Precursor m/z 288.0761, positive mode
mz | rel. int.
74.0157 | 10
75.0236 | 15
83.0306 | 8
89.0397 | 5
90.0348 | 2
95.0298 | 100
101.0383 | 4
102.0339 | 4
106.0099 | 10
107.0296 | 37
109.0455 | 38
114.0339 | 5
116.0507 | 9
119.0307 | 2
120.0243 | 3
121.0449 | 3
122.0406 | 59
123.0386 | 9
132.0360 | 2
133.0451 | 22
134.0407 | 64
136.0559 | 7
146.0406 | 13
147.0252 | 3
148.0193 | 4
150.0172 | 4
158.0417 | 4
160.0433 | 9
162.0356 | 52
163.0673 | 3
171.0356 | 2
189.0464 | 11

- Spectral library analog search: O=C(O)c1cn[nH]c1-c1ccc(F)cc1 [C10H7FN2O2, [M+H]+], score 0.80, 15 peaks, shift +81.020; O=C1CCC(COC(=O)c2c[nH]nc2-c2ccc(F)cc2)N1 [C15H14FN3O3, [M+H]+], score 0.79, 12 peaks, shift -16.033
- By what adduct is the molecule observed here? [M+H]+
- State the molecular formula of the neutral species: C12H9F4N3O
- Main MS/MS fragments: 189.0464 C10H6FN2O+, 160.0433 C9H5FN2+, 146.0406 C9H5FN+, 106.0099 C3H2F2NO+
- In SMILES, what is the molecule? O=C(NCC(F)(F)F)c1c[nH]nc1-c1ccc(F)cc1
- MS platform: Bruker timsTOF Pro 2
- Collision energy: 60 eV
- CCS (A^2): 160.9
